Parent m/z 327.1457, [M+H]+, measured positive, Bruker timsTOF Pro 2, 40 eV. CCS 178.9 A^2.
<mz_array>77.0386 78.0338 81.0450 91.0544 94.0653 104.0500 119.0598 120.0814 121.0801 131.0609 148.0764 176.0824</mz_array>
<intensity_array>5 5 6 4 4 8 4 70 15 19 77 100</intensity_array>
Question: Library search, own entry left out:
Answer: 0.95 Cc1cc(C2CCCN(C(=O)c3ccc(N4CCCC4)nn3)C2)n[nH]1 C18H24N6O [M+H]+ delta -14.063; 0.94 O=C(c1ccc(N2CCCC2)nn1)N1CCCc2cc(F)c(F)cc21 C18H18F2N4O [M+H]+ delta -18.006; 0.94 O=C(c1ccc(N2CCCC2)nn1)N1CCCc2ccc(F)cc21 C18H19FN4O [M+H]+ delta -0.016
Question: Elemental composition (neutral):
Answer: C17H18N4O3
Question: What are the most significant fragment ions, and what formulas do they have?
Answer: 176.0824 C9H10N3O+; 131.0609 C8H7N2+; 120.0814 C8H10N+; 119.0598 C7H7N2+; 104.0500 C7H6N+; 94.0653 C6H8N+; 81.0450 C4H5N2+; 77.0386 C6H5+
Question: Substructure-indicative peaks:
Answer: 91.0544 = benzyl/tropylium; 77.0386 = phenyl
Question: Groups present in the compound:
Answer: carboxylic acid, amide, benzene ring, pyrrolidine
Question: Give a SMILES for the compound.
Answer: O=C(O)Cc1ccccc1NC(=O)c1ccc(N2CCCC2)nn1
Question: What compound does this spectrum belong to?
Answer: 2-{2-[6-(pyrrolidin-1-yl)pyridazine-3-amido]phenyl}acetic acid
